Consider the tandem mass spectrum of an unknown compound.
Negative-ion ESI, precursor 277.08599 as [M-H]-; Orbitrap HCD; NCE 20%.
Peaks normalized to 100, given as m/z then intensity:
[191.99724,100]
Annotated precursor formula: C13H14ClN4O-. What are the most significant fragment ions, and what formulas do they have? 191.99724 C8H3ClN3O-. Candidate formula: C13H15ClN4O. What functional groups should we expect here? urea; benzene ring; pyrazole; aryl chloride. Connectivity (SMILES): CN(CC1CC1)C(=O)Nc1ccc(Cl)c2cn[nH]c12.
